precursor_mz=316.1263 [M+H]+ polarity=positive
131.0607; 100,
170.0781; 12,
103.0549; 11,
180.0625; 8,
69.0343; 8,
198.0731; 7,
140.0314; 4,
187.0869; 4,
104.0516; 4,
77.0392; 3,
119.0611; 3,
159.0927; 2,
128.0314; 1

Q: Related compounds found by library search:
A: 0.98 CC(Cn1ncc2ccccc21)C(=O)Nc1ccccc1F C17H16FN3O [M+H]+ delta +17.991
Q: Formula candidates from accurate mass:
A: C17H15F2N3O (+2.2 ppm), C9H22FN5O2S2 (-2.8 ppm), C17H18FN3S (-4.8 ppm); 42 CHNOPSFCl formulas within 10 ppm
Q: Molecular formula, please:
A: C17H15F2N3O
Q: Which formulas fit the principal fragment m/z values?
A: 198.0731 C10H10F2NO+, 187.0869 C11H11N2O+, 180.0625 C10H8F2N+, 170.0781 C9H10F2N+, 140.0314 C7H4F2N+, 131.0607 C8H7N2+, 69.0343 C4H5O+
Q: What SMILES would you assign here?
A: CC(Cn1ncc2ccccc21)C(=O)Nc1ccc(F)cc1F
Q: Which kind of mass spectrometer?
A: Bruker timsTOF Pro 2
Q: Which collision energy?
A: 40 eV
Q: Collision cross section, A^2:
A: 173.0
